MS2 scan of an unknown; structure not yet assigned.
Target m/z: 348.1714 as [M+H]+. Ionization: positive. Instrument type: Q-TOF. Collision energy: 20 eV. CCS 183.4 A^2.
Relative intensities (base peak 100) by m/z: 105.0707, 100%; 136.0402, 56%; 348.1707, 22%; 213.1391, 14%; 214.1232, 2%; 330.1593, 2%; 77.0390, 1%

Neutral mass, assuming [M+H]+: 348.1714 - 1.0073 = 347.1641 Da.
52 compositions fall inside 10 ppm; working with C21H21N3O2 (+2.2 ppm; RDBE 13).
Assigned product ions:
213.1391 C14H17N2+, loss of C7H5NO2
136.0402 C7H6NO2+, loss of C14H16N2
105.0707 C8H9+, loss of C13H13N3O2
Suggested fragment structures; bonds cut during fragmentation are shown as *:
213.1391 *Nc1ccccc1NCc1ccccc1C
136.0402 *C(=O)c1c[nH]c(=O)cc1C
105.0707 *Cc1ccccc1C
The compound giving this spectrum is 4-methyl-N-(2-{[(2-methylphenyl)methyl]amino}phenyl)-6-oxo-1,6-dihydropyridine-3-carboxamide, C21H21N3O2, SMILES Cc1ccccc1CNc1ccccc1NC(=O)c1c[nH]c(=O)cc1C.
